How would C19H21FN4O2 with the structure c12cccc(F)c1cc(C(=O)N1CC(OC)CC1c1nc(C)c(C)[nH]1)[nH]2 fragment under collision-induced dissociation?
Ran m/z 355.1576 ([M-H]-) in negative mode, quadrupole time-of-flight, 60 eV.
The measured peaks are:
114.0341 24 C8H4N-
133.0331 9 C8H4FN-
133.0769 6 C8H9N2-
134.0407 100 C8H5FN-
135.0923 8 C8H11N2-
159.0367 6 C9H4FN2-
